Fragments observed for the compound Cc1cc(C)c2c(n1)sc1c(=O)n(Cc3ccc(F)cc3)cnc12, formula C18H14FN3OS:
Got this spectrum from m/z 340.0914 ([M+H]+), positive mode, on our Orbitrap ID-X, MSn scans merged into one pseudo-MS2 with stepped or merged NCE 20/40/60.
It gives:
strong (>30%): 83.0290 109.0446 [C7H6F+] 340.0911 [C18H15FN3OS+]
medium (5-30%): 57.0134 59.0291 63.0228 201.0481 202.0433 [C10H8N3S+] 203.0511 [C10H9N3S+] 232.0539 [C11H10N3OS+] 297.0857
weak (<5%): 89.0385 [C7H5+]
